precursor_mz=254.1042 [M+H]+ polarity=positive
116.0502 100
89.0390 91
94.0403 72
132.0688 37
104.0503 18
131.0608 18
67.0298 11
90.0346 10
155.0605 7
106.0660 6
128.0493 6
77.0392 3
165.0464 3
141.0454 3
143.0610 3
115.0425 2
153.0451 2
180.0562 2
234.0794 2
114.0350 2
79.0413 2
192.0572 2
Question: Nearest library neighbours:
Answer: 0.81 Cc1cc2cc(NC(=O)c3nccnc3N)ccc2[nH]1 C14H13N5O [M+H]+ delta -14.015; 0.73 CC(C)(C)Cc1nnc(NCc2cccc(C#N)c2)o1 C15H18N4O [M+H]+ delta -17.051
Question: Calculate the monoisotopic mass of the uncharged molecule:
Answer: 253.0964
Question: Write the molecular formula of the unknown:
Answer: C13H11N5O
Question: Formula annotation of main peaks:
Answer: 132.0688 C8H8N2+; 131.0608 C8H7N2+; 116.0502 C8H6N+; 94.0403 C4H4N3+; 77.0392 C6H5+
Question: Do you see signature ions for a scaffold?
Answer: 77.0392 = phenyl
Question: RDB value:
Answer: 11
Question: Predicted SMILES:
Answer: c12cc[nH]c1ccc(NC(=O)c1nccnc1N)c2
Question: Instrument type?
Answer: Bruker timsTOF Pro 2
Question: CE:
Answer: 60 eV
Question: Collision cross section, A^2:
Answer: 162.9
